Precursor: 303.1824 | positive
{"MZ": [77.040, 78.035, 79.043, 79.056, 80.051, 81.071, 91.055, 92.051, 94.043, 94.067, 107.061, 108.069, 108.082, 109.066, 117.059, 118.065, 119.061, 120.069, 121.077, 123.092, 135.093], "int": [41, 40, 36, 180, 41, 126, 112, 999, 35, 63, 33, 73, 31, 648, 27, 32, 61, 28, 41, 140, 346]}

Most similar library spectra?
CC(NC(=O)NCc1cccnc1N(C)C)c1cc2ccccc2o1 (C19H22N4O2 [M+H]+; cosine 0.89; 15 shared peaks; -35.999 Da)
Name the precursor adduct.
[M+H]+
Formulas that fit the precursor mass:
C16H22N4O2 (+2.8 ppm), C11H22F4N4O (+7.1 ppm), C9H19FN10O (+7.9 ppm); 17 CHNOPSFCl formulas within 10 ppm
Identify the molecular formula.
C16H22N4O2
Can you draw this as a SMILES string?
CN(C)c1ncccc1CNC(=O)NC(C)c1ccc(C)o1
Instrument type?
Bruker timsTOF Pro 2
CE:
60 eV
Collision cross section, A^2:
175.9
